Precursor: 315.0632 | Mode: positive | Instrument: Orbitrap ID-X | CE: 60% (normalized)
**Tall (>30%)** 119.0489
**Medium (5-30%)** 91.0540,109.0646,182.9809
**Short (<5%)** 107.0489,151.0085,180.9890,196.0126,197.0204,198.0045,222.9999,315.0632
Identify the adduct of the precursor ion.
[M+H]+
Exact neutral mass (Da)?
314.0548
Looking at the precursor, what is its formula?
C16H15N2OS2+
Formula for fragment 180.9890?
C7H5N2S2+
Which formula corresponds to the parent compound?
C16H14N2OS2
Can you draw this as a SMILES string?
CSc1nc2ccc(NC(=O)c3ccccc3C)cc2s1
